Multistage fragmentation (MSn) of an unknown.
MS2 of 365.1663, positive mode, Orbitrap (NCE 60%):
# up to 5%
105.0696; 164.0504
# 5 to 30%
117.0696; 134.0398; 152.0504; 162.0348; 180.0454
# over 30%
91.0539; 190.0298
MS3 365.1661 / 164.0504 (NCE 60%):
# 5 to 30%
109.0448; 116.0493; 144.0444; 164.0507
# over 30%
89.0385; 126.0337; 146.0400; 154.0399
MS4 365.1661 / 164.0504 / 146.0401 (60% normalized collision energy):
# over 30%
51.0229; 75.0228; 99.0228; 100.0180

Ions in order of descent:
C22H22FN2O2+, minus C13H15NO gives C9H7FNO+, minus H2O gives C9H5FN+
Adduct	[M+H]+
Formula	C22H21FN2O2
Smiles	C(c1ccccc1)C1CCN(C(=O)c2cc(F)c3[nH]c(=O)ccc3c2)C1C
